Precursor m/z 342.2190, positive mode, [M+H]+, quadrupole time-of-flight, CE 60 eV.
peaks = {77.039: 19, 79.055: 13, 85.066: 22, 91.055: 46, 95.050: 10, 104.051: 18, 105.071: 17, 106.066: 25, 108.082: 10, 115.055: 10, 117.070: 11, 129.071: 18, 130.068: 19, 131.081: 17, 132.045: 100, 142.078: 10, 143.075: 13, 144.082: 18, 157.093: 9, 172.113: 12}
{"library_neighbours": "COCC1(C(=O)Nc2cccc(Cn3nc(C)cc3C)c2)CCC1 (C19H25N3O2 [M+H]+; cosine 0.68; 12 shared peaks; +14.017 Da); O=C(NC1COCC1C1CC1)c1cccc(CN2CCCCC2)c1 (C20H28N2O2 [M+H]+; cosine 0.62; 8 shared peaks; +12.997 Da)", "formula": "C20H27N3O2", "precursor_ion": "C20H28N3O2+", "fragments": "132.045 C8H6NO+, 106.066 C7H8N+, 91.055 C7H7+", "diagnostic_ions": "91.055 = benzyl/tropylium; 77.039 = phenyl", "smiles": "CCOC1(C(=O)Nc2cccc(Cn3nc(C)cc3C)c2)CCCC1"}
